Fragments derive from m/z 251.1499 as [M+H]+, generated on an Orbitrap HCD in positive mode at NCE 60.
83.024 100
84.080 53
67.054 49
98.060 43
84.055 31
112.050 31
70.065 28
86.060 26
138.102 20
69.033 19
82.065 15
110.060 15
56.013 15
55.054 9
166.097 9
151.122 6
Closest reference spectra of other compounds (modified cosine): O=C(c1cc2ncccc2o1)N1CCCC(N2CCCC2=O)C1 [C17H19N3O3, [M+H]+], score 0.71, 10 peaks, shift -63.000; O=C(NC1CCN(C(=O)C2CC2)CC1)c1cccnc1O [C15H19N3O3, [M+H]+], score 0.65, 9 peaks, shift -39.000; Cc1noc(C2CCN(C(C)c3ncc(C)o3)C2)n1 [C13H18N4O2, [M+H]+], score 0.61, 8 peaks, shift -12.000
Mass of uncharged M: 250.1430
Candidate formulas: C12H26OS2 (+0.5 ppm), C12H18N4O2 (-1.4 ppm), C7H19ClN8 (+2.0 ppm), C11H22O6 (+3.9 ppm)
Based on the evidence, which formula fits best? C12H18N4O2
Interpreted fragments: 84.080 C5H10N+; 83.024 C3H3N2O+; 67.054 C5H7+
Substructures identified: lactam; piperidine
Q: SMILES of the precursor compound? C1(=O)CCCN1C1CCCN(c2nnc(C)o2)C1
